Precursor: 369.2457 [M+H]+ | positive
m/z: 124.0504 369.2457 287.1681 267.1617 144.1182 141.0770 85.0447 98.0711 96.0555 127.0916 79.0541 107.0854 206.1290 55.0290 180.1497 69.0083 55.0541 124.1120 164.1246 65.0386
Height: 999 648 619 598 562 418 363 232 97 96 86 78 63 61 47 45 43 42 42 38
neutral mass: 368.2388
candidate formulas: C19H30F2N4O (-0.9 ppm), C18H37FO4S (-3.4 ppm), C14H28N10O2 (-3.4 ppm), C16H31F3N4O2 (-4.0 ppm); 15 CHNOPSFCl formulas within 5 ppm
formula: C19H30F2N4O
fragments: 287.1681 C13H21F2N4O+; 267.1617 C13H20FN4O+; 124.0504 C5H6N3O+
smiles: C(=O)(Nc1nn(C2CCCCC2)cc1C)NC(C)C1CCC(F)(F)CC1
instrument: Orbitrap ID-X, MSn scans merged into one pseudo-MS2
collision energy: merged NCE 20/30/40/60
